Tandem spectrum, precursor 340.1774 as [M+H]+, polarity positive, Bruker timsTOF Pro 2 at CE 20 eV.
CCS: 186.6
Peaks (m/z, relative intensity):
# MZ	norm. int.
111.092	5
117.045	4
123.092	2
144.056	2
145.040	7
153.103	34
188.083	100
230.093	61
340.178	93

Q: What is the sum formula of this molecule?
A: C18H21N5O2
Q: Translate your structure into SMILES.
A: Cc1nc(C(=O)N2CCOCC2c2c(C)nn(C)c2C)ccc1C#N
